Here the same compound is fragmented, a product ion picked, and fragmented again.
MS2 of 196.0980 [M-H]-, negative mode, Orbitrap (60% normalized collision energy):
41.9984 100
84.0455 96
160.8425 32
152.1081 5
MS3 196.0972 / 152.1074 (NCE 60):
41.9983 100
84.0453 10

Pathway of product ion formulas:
C10H14NO3-, minus CO2 gives C9H14NO-
{"formula": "C10H15NO3", "smiles": "O=C(O)C1CCCN(C(=O)C2CC2)C1"}
